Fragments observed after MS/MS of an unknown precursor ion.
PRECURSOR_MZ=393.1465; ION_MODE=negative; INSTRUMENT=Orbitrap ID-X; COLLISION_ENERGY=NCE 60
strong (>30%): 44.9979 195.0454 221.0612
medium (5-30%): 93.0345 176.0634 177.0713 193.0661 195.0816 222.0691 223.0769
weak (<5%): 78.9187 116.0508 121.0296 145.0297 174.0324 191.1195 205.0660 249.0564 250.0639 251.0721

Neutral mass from [M-H]-: 393.1465 + 1.0073 = 394.1538 Da.
68 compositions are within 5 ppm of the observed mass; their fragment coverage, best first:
C22H22N2O5 +2.3 ppm, 99%
C20H24F2N2O2S +2.8 ppm, 99%
C15H22N8O3S +0.6 ppm, 98%
Equal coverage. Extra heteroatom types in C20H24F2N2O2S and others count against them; C22H22N2O5 stands (+2.3 ppm, RDBE 13).
Given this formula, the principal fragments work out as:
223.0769 C15H11O2-, loss of C7H10N2O3
222.0691 C15H10O2-, loss of C7H11N2O3
221.0612 C15H9O2-, loss of C7H12N2O3
195.0816 C14H11O-, loss of C8H10N2O4
193.0661 C14H9O-, loss of C8H12N2O4
93.0345 C6H5O-, loss of C16H16N2O4
44.9979 CHO2-, loss of C21H20N2O3
Correct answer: CN(C)CCN1C(=O)C(=O)C(=C(O)c2ccccc2)C1c1ccc2c(c1)OCO2 with formula C22H22N2O5
